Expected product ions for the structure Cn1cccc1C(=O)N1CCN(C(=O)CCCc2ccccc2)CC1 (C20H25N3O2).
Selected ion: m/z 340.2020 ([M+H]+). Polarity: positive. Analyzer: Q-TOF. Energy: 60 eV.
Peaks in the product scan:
abundant at m/z 108.0450 [C6H6NO+].
less abundant at m/z 80.0503 [C5H6N+], 91.0550 [C7H7+], 128.0624 [C10H8+], 129.0702 [C10H9+].
low abundance at m/z 127.0548 [C10H7+].
CCS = 185.0
